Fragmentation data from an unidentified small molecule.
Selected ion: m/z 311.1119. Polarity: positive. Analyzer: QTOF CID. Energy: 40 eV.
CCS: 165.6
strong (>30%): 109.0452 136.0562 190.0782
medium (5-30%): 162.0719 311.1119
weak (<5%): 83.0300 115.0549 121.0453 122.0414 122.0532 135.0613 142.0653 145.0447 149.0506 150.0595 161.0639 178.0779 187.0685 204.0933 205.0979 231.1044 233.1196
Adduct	[M+H]+
Formula	C14H13F3N4O
Groups	amide; benzene ring; aryl fluoride
Smiles	O=C(C(F)F)N1CCn2c(Cc3ccccc3F)nnc2C1
